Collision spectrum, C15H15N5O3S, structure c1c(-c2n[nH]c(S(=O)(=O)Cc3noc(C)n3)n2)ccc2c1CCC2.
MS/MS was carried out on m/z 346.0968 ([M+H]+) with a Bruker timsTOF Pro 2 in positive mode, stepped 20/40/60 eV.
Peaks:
[115.0545]=12
[144.0813]=100
[145.0651]=19
[186.1033]=43
[250.0652]=11
[346.0975]=62
